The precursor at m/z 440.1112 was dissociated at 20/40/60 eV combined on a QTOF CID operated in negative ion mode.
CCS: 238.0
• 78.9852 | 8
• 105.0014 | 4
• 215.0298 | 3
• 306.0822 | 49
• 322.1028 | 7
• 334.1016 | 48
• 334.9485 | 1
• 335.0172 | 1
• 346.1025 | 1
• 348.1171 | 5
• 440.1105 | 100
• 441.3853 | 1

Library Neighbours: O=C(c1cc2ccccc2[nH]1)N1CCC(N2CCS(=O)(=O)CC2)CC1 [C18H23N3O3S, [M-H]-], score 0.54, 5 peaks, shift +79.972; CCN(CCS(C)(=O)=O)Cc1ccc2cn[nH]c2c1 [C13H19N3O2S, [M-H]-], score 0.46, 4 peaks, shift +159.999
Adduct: [M-H]-
Candidate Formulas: C22H23N3O3S2 (+0.9 ppm), C14H16FN9O7 (+6.4 ppm), C19H25ClN3O5P (-8.1 ppm); 252 CHNOPSFCl formulas within 10 ppm
Formula: C22H23N3O3S2
Smiles: O=C(Nc1ccc2nc(C3CC3)sc2c1)c1cccc(CN2CCS(=O)(=O)CC2)c1
